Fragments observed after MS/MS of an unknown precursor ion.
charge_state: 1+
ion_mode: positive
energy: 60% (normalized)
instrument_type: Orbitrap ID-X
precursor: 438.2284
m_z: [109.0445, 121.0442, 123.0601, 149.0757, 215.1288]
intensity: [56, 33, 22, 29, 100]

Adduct [M+H]+ -> M = 438.2284 - 1.0073 = 437.2211 Da
Accurate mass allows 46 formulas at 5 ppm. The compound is C24H28FN5O2 (-3.6 ppm, 13 rings plus double bonds).
Reading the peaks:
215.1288 C12H15N4+, loss of C12H14FNO2
149.0757 C10H10F+, loss of C14H19N5O2
123.0601 C8H8F+, loss of C16H21N5O2
121.0442 C8H6F+, loss of C16H23N5O2
109.0445 C7H6F+, loss of C17H23N5O2; fluorobenzyl
For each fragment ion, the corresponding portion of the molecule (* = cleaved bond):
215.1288 *Cc1c(C)nn(-c2nc(C)cc(C)n2)c1C
The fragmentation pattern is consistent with Cc1cc(C)nc(-n2nc(C)c(CC(=O)NC3(c4ccc(F)cc4)CCOCC3)c2C)n1, formula C24H28FN5O2.
